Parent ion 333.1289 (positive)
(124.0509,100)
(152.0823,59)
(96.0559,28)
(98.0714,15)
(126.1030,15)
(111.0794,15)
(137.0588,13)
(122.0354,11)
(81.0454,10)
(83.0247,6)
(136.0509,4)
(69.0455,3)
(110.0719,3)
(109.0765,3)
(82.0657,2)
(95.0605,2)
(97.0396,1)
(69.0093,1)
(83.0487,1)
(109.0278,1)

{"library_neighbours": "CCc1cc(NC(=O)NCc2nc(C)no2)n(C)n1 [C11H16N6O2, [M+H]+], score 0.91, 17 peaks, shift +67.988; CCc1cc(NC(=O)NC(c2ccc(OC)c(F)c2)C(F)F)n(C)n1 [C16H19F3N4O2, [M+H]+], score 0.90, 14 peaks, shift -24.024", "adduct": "[M+H]+", "formula": "C12H15F3N6O2", "precursor_ion": "C12H16F3N6O2+", "smiles": "CCc1cc(NC(=O)NC(C)c2nc(C(F)(F)F)no2)n(C)n1", "instrument": "Bruker timsTOF Pro 2", "collision_energy": "60 eV"}
